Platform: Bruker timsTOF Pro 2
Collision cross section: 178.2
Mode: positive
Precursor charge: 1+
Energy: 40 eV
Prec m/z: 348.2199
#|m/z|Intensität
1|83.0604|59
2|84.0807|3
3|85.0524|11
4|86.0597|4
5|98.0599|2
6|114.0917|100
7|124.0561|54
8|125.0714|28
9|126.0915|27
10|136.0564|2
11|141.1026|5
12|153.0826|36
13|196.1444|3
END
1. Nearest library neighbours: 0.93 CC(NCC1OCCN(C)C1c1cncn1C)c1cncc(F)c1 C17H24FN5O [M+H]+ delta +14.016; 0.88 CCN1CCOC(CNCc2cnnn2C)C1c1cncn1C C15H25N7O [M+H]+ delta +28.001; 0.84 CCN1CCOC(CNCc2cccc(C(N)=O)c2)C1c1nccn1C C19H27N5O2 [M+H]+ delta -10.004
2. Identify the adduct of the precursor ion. [M+H]+
3. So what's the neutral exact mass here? 347.2121
4. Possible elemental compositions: C18H26FN5O (+1.4 ppm), C18H29N5S (-5.0 ppm), C19H35Cl2N (-5.9 ppm); 19 CHNOPSFCl formulas within 10 ppm
5. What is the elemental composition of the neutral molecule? C18H26FN5O
6. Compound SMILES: CCN1CCOC(CNC(C)c2cncc(F)c2)C1c1cncn1C
